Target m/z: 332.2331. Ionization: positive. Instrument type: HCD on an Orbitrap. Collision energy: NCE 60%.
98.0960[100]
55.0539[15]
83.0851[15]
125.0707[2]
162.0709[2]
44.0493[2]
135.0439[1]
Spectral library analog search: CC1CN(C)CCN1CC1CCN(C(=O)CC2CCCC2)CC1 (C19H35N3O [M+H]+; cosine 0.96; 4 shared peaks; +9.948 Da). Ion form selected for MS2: [M+H]+. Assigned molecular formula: C19H29N3O2. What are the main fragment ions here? 98.0960 C6H12N+; 83.0851 C6H11+; 55.0539 C4H7+. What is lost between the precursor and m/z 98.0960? C13H18N2O2. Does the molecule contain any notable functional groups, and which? amide, piperidine, pyrimidine. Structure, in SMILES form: Cc1ncn(CC2CCN(C(=O)CC3CCCC3)CC2)c(=O)c1C. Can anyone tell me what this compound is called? 3-{[1-(2-cyclopentylacetyl)piperidin-4-yl]methyl}-5,6-dimethyl-3,4-dihydropyrimidin-4-one.
